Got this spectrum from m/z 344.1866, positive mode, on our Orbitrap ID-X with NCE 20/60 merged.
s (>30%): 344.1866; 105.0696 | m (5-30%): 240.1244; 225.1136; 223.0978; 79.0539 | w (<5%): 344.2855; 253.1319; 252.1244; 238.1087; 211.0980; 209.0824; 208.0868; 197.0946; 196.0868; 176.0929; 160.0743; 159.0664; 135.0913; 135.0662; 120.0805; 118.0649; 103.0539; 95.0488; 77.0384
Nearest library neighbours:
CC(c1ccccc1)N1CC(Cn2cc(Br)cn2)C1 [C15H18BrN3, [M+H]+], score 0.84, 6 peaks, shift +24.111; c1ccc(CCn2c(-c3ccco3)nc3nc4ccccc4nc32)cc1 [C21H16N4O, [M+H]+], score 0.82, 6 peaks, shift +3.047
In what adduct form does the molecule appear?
[M+H]+
Identify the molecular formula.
C21H21N5
Which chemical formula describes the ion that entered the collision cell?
C21H22N5+
Interpreted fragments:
240.1244 C13H14N5+, 225.1136 C13H13N4+, 105.0696 C8H9+
Functional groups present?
benzene ring; pyrazole
What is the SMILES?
Cc1nnc(NCCc2ccccc2)c2nn(-c3ccccc3)c(C)c12
